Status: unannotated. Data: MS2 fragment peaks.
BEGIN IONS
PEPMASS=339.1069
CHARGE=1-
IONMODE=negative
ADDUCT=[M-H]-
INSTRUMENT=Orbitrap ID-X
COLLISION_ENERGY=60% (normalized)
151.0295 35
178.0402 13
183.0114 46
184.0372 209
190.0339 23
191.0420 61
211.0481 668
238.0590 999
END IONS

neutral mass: 340.1147
formula: C15H15F3N4O2
groups: alcohol; urea; benzene ring; trifluoromethyl
smiles: CC(CO)NC(=O)Nc1cnc(-c2cccc(C(F)(F)F)c2)cn1
